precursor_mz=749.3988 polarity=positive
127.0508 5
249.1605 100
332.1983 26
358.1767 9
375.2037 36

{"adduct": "[2M+H]+", "formula": "C19H26N4O4", "precursor_ion": "C38H53N8O8+", "smiles": "Cc1cc(C)cc(OCC(=O)N2CCN(C(=O)C3(NC(N)=O)CC3)CC2)c1", "instrument": "Bruker timsTOF Pro 2", "collision_energy": "40 eV", "ccs": "259.6"}
